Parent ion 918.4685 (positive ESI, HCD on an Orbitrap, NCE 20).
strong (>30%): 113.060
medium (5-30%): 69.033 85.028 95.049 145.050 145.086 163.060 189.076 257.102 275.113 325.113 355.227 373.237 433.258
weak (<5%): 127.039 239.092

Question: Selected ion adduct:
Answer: [M+NH4]+
Question: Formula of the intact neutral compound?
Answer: C44H68O19
Question: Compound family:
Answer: Steroids and steroid derivatives / Steroid lactones
Question: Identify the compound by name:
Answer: challenge-055
Question: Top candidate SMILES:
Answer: COC1CC(OC2CCC3(C)C(CCC4C3CCC3(C)C(C5=CC(=O)OC5)C(OC(C)=O)CC43O)C2)OC(C)C1OC1OC(COC2OC(CO)C(O)C(O)C2O)C(O)C(O)C1O
